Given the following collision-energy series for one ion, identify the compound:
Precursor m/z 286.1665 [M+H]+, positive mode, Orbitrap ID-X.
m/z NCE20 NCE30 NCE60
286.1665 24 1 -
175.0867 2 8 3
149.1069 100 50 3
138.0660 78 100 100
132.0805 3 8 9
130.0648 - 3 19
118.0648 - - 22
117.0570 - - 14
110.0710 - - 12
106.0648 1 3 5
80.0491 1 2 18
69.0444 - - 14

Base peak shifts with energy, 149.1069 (C9H13N2+) first, then 138.0660 (C6H8N3O+) at the top of the ramp.
Q: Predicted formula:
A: C15H19N5O
Q: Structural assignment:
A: Cc1cc(NC(=O)N2CCCC2c2cccnc2)n(C)n1
